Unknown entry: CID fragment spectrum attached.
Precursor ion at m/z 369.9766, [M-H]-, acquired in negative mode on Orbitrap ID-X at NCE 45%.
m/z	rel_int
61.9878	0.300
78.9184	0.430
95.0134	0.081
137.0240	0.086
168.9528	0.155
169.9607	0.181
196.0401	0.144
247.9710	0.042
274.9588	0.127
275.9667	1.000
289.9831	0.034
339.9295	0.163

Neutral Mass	370.9827
Precursor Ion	C14H13BrNO4S-
Fragments	339.9295 C12H7BrNO4S-, 169.9607 C6H5BrN-, 168.9528 C6H4BrN-, 78.9184 Br-
Diagnostic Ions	78.9184 = bromide
Formula	C14H14BrNO4S
Rdbe	8
Groups	methoxy, aniline nitrogen, sulfonamide, benzene ring, aryl bromide
Smiles	COc1ccc(OC)c(S(=O)(=O)Nc2ccc(Br)cc2)c1
